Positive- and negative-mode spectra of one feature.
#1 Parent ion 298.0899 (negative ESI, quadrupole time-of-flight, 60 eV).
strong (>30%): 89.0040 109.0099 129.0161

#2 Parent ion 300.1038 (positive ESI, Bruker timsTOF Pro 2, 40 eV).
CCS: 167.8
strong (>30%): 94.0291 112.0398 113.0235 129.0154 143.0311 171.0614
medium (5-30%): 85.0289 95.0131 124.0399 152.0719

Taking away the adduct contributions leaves 299.0972 from 298.0899 as [M-H]-; 299.0965 from 300.1038 as [M+H]+.
formula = C14H15F2NO4
fragments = from the [M-H]- precursor, 129.0161 C6H3F2O-; 109.0099 C6H2FO-
smiles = c1c(F)ccc(OCC(C)NC(=O)C2CC2C(=O)O)c1F
name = 2-{[1-(2,4-difluorophenoxy)propan-2-yl]carbamoyl}cyclopropane-1-carboxylic acid
